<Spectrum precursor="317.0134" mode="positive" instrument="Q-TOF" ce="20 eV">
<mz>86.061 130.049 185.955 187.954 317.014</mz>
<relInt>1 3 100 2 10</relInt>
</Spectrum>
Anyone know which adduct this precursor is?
[M+H]+
Suggest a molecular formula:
C11H13BrN2O4
Identify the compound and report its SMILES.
Cn1cc(Br)cc1C(=O)N1CCOC(C(=O)O)C1
